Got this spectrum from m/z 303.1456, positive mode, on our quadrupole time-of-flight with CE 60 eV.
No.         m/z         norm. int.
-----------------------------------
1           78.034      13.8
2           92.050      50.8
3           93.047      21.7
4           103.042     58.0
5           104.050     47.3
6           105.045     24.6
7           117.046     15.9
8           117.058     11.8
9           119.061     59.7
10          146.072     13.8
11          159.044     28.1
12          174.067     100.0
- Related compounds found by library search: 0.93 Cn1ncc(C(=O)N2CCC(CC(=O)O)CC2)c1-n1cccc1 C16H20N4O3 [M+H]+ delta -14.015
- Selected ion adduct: [M+H]+
- Which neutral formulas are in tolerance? C15H18N4O3 (+1.4 ppm), C12H25ClF2N2S (-3.9 ppm), C13H23N2O4P (-4.0 ppm); 33 CHNOPSFCl formulas within 10 ppm
- Formula: C15H18N4O3
- Major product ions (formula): 174.067 C9H8N3O+, 93.047 C5H5N2+, 92.050 C6H6N+
- Which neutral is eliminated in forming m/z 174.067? C6H11NO2
- Identify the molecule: 1-[1-methyl-5-(1H-pyrrol-1-yl)-1H-pyrazole-4-carbonyl]piperidine-4-carboxylic acid
- Deduced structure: Cn1ncc(C(=O)N2CCC(C(=O)O)CC2)c1-n1cccc1
